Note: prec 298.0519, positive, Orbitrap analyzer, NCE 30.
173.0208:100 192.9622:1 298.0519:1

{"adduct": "[M+H-H2O]+", "formula": "C14H12F3NO2S", "precursor_ion": "C14H11F3NOS+", "fragments": "173.0208 C8H4F3O+", "rdbe": "8", "smiles": "O=C(NCC(O)c1cccs1)c1cccc(C(F)(F)F)c1"}
